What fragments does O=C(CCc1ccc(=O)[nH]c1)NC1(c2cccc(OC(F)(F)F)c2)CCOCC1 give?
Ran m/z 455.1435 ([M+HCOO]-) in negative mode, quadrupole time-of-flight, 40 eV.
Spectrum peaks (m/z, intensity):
409.1395	100
323.1415	24
302.1021	22
122.0611	21
147.0561	16
84.9911	14
175.0767	9
175.0371	8
216.1031	5
217.0996	4
148.0395	2
120.0452	2
CCS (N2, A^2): 194.0
